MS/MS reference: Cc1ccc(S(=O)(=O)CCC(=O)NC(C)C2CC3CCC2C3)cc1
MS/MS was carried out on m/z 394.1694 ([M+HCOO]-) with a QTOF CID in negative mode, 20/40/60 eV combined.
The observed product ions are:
productMz: 348.1636 | i: 100 | ann: C19H26NO3S-; productMz: 155.0169 | i: 86 | ann: C7H7O2S-; productMz: 91.0543 | i: 6 | ann: C7H7-.
CCS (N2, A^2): 194.6
